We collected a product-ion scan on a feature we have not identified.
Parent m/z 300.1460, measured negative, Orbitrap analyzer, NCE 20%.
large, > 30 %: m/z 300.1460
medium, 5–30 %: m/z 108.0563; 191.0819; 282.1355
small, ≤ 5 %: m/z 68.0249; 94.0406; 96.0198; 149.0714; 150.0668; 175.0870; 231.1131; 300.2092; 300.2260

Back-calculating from [M-H]-, 300.1460 + 1.0073 yields a neutral mass of 301.1533 Da.
Mass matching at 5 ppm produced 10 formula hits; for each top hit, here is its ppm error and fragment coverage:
C10H20ClN9 +0.9 ppm, 77%
C15H19N5O2 -2.0 ppm, 100%
C7H21ClFN9O -2.9 ppm, 66%
Under C15H19N5O2, m/z 282.1355 reads as C15H16N5O-; under C10H20ClN9 it has no valid formula.
Fragment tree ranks C15H19N5O2 first (-2.0 ppm, RDBE 9).
The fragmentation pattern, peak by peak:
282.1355 C15H16N5O-, loss of water (H2O)
191.0819 C10H11N2O2-, loss of C5H7N3
108.0563 C5H6N3-, loss of C10H12N2O2
Parts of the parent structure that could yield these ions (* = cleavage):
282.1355 *C(CCC(*)c1ncn[nH]1)CNC(=O)c1ccncc1CC
191.0819 *OC(*)CNC(=O)c1ccncc1CC
108.0563 *CCC(*)c1ncn[nH]1
Conclusion: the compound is C(NC(=O)c1ccncc1CC)C1CCC(c2ncn[nH]2)O1, formula C15H19N5O2.
